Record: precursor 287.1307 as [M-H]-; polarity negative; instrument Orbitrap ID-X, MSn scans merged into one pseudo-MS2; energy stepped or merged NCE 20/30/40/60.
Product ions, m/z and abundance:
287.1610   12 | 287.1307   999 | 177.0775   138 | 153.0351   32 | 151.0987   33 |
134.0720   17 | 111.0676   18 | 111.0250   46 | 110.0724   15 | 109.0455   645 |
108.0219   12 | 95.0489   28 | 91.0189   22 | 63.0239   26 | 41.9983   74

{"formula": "C15H17FN4O", "smiles": "c12nc(C)nn1CC(NC(=O)Cc1ccc(F)cc1)CC2"}
